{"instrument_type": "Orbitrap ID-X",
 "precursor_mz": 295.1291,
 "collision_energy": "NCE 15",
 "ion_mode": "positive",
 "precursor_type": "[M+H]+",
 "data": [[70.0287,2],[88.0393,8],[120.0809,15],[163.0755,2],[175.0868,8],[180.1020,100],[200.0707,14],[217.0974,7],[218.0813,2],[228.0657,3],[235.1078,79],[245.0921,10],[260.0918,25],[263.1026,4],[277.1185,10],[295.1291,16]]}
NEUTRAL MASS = 294.1216
PRECURSOR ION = C14H19N2O5+
FRAGMENTS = 277.1185 C14H17N2O4+, 260.0918 C14H14NO4+, 245.0921 C13H13N2O3+, 235.1078 C12H15N2O3+, 200.0707 C12H10NO2+, 180.1020 C10H14NO2+, 175.0868 C10H11N2O+, 120.0809 C8H10N+
NEUTRAL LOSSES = H2O (water) to 277.1185, C2H4O2 (acetic acid) to 235.1078
DIAGNOSTIC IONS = 120.0809 = phenylalanine immonium
FORMULA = C14H18N2O5
RDBE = 7
CLASS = Carboxylic acids and derivatives / Amino acids, peptides, and analogues
GROUPS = carboxylic acid; ester; amide; methoxy; primary amine; benzene ring
NAME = aspartame
SMILES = c1ccc(CC(NC(=O)C(N)CC(=O)O)C(=O)OC)cc1
